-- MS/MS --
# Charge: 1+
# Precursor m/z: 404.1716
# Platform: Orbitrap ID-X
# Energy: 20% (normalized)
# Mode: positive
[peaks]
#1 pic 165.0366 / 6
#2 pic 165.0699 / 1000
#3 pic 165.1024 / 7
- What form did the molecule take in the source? [M+H]+
- Neutral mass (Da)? 403.1644
- Candidate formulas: C22H21N5O3 (-0.3 ppm), C16H26ClF4N3O2 (-1.6 ppm), C15H27ClN7O2P (-2.3 ppm); 54 CHNOPSFCl formulas within 5 ppm
- Formula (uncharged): C22H21N5O3
- Can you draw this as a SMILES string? Nc1c(C(=O)N2CCN(C3c4ccccc4-c4ccccc43)CC2)[nH]c(=O)[nH]c1=O
